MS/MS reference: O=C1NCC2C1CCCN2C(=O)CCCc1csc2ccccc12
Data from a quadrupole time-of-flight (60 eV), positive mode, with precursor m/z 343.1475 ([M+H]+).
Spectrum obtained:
147.027 100, 184.035 15, 124.077 14, 141.103 13, 134.019 12, 185.043 11, 128.063 10, 142.079 10, 141.071 9, 161.043 8, 96.081 7, 160.035 5.
